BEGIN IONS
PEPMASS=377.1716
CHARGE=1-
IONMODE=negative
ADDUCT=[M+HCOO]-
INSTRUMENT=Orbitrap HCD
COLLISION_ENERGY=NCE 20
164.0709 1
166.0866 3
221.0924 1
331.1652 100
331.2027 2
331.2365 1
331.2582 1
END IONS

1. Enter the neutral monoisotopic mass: 332.1736
2. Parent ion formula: C19H25N2O6-
3. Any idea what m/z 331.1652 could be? C18H23N2O4-
4. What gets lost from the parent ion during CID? CH2O2 (formic acid from the adduct) to 331.1652
5. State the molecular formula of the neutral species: C18H24N2O4
6. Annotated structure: CCOC(=O)c1cccc(NC(=O)CNC(=O)C2CCCCC2)c1
